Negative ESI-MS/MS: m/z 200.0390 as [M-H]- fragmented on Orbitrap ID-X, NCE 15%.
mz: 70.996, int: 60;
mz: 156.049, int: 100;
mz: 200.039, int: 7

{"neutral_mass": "201.0460", "candidate_formulas": "C6H5F2N5O (+0.3 ppm), C8H11NO3S (+1.6 ppm), C6H13F2NS2 (+2.6 ppm), C8H9ClFN3 (-3.1 ppm), C5H12FNO4S (-4.1 ppm)", "formula": "C8H11NO3S", "precursor_ion": "C8H10NO3S-", "fragments": "156.049 C7H10NOS-", "smiles": "COC(C)c1nc(C)c(C(=O)O)s1"}
